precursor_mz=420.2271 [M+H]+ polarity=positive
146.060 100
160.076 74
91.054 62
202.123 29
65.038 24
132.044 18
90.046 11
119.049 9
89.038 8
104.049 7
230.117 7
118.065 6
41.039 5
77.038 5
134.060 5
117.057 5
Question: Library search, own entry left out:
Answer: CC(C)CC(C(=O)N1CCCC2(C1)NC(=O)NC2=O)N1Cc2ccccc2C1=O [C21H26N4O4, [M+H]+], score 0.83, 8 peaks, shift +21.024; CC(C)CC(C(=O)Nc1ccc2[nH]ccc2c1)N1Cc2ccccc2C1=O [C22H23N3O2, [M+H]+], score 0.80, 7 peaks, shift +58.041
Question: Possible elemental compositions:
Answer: C15H35F2N5O2S2 (-0.5 ppm), C25H29N3O3 (-2.5 ppm), C18H34F4NO3P (-3.4 ppm); 44 CHNOPSFCl formulas within 5 ppm
Question: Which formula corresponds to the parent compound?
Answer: C25H29N3O3
Question: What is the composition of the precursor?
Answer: C25H30N3O3+
Question: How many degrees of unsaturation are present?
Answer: 13
Question: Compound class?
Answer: Organic acids and derivatives > Carboxylic acids and derivatives
Question: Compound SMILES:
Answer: COc1ccc2[nH]cc(CCNC(=O)C(CC(C)C)N3Cc4ccccc4C3=O)c2c1
Question: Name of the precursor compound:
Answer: EiM08-27871
Question: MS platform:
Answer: Orbitrap ID-X, MSn scans merged into one pseudo-MS2
Question: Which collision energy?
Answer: merged NCE 20/30/40/60
